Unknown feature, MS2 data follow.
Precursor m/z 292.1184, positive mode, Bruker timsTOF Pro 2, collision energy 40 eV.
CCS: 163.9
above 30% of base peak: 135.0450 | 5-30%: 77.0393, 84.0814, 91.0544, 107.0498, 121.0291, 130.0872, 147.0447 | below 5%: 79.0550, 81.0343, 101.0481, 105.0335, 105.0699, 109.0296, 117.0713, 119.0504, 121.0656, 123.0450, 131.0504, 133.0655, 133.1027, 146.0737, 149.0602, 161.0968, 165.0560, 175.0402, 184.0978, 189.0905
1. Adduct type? [M+H]+
2. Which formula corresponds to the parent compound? C15H17NO5
3. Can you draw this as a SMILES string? O=C(O)CN(CC1CC1)C(=O)C1COc2ccccc2O1
4. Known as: 2-[N-(cyclopropylmethyl)-1-(2,3-dihydro-1,4-benzodioxin-2-yl)formamido]acetic acid
